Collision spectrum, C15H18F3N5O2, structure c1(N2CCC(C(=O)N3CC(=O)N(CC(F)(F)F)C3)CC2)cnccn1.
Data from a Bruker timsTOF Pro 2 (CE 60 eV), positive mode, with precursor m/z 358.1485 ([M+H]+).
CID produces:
{108.056, 100};{134.072, 42};{162.103, 29} "C9H12N3+";{81.046, 22};{79.030, 16};{82.066, 15} "C5H8N+";{145.077, 10};{107.062, 9}
CCS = 185.4
